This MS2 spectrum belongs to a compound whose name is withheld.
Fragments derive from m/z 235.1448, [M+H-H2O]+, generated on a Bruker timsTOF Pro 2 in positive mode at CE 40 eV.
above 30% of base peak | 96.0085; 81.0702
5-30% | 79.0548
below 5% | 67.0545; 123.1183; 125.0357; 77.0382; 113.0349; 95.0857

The [M+H-H2O]+ assignment implies a neutral mass of 235.1448 + 17.0033 = 252.1481 Da.
A 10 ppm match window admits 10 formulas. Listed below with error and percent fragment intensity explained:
C10H21FN2O4 -1.8 ppm, 43%
C13H20N2O3 +2.8 ppm, 100%
C11H25O4P -3.8 ppm, 37%
C8H21ClN6O +6.2 ppm, 31%
C7H21N6O2P +6.9 ppm, 40%
Note: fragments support C13H20N2O3 best. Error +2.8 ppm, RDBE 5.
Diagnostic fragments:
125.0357 C5H5N2O2+, loss of C8H14
123.1183 C9H15+, loss of C4H4N2O2
96.0085 C4H2NO2+, loss of C9H17N
81.0702 C6H9+, loss of C7H10N2O2
79.0548 C6H7+, loss of C7H12N2O2
67.0545 C5H7+, loss of C8H12N2O2
For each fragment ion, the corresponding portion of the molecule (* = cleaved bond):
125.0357 *CNC(=O)c1ccon1
123.1183 *CC(*)(C)C1CCCCC1
96.0085 *C(=O)c1ccon1
81.0702 *C1CCCCC1
The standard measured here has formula C13H20N2O3 and structure CC(O)(CNC(=O)c1ccon1)C1CCCCC1.
